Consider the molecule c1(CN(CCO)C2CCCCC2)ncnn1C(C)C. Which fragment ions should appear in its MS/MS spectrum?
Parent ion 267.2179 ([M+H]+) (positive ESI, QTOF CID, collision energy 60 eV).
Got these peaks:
70.0411	84	C2H4N3+
74.0611	100	C3H8NO+
82.0398	5	C3H4N3+
83.0865	65	C6H11+
86.0969	6	C5H12N+
88.0759	5	C4H10NO+
112.0868	2	C5H10N3+
114.0929	5	C6H12NO+
Ion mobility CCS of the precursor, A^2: 166.1
